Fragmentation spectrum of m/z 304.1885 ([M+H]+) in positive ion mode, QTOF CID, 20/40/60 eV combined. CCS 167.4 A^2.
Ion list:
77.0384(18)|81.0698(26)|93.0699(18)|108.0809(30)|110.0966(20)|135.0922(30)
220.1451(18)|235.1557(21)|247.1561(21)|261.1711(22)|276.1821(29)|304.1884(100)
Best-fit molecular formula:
C14H21N7O
Structure, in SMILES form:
CC(C)c1noc(C23CCCC2CN(c2nnnn2C)C3)n1
